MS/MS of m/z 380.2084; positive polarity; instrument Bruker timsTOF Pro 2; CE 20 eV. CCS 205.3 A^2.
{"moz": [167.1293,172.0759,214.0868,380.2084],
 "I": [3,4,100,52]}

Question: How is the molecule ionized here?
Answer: [M+H]+
Question: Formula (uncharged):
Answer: C21H25N5O2
Question: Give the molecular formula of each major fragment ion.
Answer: 214.0868 C13H12NO2+, 172.0759 C11H10NO+, 167.1293 C8H15N4+
Question: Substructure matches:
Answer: amide; benzene ring; piperazine; pyrazole
Question: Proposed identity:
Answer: 1-[4-(1-methyl-1H-pyrazol-4-yl)piperazin-1-yl]-3-[5-(4-methylphenyl)-1,3-oxazol-2-yl]propan-1-one
Question: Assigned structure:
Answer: Cc1ccc(-c2cnc(CCC(=O)N3CCN(c4cnn(C)c4)CC3)o2)cc1
